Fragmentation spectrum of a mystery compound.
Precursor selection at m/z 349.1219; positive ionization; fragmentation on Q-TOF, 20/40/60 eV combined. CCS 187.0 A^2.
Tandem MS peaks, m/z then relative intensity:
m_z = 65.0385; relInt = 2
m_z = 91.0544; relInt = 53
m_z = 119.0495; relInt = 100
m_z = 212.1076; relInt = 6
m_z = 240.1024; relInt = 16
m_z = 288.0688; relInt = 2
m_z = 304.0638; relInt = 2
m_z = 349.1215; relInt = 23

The [M+H]+ assignment implies a neutral mass of 349.1219 - 1.0073 = 348.1146 Da.
89 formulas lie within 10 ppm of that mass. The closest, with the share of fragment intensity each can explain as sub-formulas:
C15H14F2N6O2 0.0 ppm, 100%
C17H20N2O4S +0.7 ppm, 100%
C10H20N8O2S2 -1.3 ppm, 100%
C10H15ClF2N10 +2.4 ppm, 100%
Both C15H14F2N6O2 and C17H20N2O4S rationalize the MS/MS pattern to the same extent, and the correct formula is C17H20N2O4S (+0.7 ppm, RDBE 9).
Which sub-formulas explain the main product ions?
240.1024 C15H14NO2+, loss of C2H7NO2S
212.1076 C14H14NO+, loss of C3H7NO3S
119.0495 C8H7O+, loss of C9H14N2O3S
91.0544 C7H7+, loss of C10H14N2O4S
Matched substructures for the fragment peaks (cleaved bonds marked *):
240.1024 *c1cc(NC(=O)c2cccc(C)c2)ccc1OC
212.1076 *c1ccc(NC(=O)c2cccc(C)c2)cc1*
119.0495 *C(=O)c1cccc(C)c1
91.0544 *c1cccc(C)c1
Pretty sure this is COc1ccc(NC(=O)c2cccc(C)c2)cc1S(=O)(=O)N(C)C - formula checks out as C17H20N2O4S.
